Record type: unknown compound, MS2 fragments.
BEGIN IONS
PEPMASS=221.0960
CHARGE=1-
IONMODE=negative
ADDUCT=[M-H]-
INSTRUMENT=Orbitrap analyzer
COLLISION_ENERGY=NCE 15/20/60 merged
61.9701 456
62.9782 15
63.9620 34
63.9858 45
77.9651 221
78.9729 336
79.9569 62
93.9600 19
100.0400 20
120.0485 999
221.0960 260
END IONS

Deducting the [M-H]- adduct from the precursor gives 221.0960 + 1.0073 = 222.1033 Da.
How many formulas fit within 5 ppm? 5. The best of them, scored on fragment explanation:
C11H14F4 +0.5 ppm, 0%
C9H11FN6 +1.6 ppm, 0%
C8H18N2O3S -2.4 ppm, 100%
C10H19ClO3 +4.5 ppm, 0%
Result: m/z 120.0485 explained (C4H10NOS-, C8H18N2O3S); not explained (C11H14F4).
We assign C8H18N2O3S, which fits the MS/MS peaks best (-2.4 ppm; RDBE = 1).
Interpretation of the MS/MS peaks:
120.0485 C4H10NOS-, loss of C4H7NO2
79.9569 O3S-, loss of C8H17N2
63.9858 H2NOS-, loss of C8H15NO2
61.9701 NOS-, loss of C8H17NO2
Likely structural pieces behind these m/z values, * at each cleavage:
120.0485 *S(=N)(=O)CCCC
What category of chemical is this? Organic acids and derivatives > Carboxylic acids and derivatives > Amino acids, peptides, and analogues
Solution: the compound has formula C8H18N2O3S and SMILES CCCCS(=N)(=O)CCC(N)C(=O)O.
